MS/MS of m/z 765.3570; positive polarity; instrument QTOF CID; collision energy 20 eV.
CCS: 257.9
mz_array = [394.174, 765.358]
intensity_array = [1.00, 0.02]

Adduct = [2M+Na]+
Formula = C20H25N3O4
Fragments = 394.174 C20H25N3NaO4+
